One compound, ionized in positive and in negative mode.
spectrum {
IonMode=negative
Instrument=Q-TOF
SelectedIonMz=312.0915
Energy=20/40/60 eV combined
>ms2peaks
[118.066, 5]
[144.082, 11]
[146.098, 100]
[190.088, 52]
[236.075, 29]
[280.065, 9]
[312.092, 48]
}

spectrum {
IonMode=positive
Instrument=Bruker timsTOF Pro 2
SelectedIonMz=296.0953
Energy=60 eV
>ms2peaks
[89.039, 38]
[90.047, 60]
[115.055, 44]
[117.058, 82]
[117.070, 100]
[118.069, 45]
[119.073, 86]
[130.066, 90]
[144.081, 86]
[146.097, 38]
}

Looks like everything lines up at 313.0988 from 312.0915 as [M-H]-, 313.0986 from 296.0953 as [M+H-H2O]+ neutral.
What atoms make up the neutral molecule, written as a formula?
C14H19NO5S
What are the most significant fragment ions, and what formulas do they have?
from the [M+H-H2O]+ precursor, 144.081 C10H10N+; 130.066 C9H8N+; 119.073 C8H9N+; 117.070 C9H9+; 117.058 C8H7N+
Q: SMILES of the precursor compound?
C(COC)S(=O)(=O)Nc1cc2c(cc1C(=O)O)CCCC2
